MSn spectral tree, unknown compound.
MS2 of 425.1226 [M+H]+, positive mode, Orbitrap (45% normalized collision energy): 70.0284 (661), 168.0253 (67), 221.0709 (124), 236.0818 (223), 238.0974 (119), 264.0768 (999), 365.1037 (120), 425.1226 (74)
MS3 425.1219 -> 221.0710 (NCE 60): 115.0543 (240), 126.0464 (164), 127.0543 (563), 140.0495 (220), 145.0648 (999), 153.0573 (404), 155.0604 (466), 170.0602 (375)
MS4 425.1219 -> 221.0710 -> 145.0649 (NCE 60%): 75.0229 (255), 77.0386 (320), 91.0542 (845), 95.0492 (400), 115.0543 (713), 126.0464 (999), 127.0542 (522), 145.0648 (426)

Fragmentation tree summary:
C22H16F3N4O2+ -(C8H7F3N2O)-> C14H9N2O+ -(C4N2)-> C10H9O+
{"formula": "C22H15F3N4O2", "smiles": "Nc1nccc(Oc2ccc3c(C(=O)Nc4cccc(C(F)(F)F)c4)cccc3c2)n1"}
